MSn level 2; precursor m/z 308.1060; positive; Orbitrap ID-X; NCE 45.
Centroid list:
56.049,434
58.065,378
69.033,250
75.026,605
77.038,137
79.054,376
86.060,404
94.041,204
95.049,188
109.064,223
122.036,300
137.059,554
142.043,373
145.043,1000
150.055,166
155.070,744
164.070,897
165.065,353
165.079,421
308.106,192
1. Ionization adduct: [M+H]+
2. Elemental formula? C14H17N3O3S
3. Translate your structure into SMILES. COc1ccc(C=NNC2=NC(=O)C(C)(C)S2)cc1OC
